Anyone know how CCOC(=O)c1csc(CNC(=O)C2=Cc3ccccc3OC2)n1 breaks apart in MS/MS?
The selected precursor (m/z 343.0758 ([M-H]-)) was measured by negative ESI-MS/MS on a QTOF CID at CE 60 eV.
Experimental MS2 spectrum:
Dominant (> 30 %): 81.975 [C3NS-]
Intermediate (5–30 %): 83.990 [C3H2NS-], 93.034 [C6H5O-], 106.016, 130.041 [C9H6O-], 131.049 [C9H7O-], 135.001 [C6H3N2S-], 156.012 [C6H6NO2S-]
CCS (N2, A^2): 200.3
